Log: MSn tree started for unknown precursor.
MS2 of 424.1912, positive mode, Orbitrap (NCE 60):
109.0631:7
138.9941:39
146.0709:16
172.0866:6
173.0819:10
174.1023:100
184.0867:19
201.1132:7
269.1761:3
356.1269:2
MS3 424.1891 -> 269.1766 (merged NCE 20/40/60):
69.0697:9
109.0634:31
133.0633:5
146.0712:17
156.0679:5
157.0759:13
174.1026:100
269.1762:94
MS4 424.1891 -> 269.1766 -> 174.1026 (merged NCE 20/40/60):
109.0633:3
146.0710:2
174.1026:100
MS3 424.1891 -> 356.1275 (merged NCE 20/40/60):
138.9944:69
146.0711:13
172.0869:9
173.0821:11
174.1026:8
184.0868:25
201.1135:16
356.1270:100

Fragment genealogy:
C23H27ClN5O+ -(C7H6ClNO)-> C16H21N4+ -(C6H9N)-> C10H12N3+
C23H27ClN5O+ -(C5H8)-> C18H19ClN5O+
- Which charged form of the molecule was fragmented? [M+H]+
- What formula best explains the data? C23H26ClN5O
- Class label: Organoheterocyclic compounds / Piperidines
- Predicted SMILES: C1CC2(CCN1C(=O)c1ccccc1Cl)Nc1cccnc1N=C2NC1CCCC1
- Which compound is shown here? 1-(2-CHLOROBENZOYL)-N-CYCLOPENTYL-1'H-SPIRO[PIPERIDINE-4,2'-PYRIDO[2,3-B]PYRAZIN]-3'-AMINE
